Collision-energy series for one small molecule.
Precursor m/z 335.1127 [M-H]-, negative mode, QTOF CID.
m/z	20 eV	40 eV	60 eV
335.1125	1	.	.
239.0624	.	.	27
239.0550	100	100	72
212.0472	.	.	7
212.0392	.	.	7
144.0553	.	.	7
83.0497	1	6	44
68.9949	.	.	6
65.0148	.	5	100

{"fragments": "239.0550 C10H6F3N4-; 83.0497 C5H7O-", "formula": "C16H15F3N4O", "smiles": "OC12CCN(c3cc(C(F)(F)F)nc(-c4ccncc4)n3)CC1C2"}
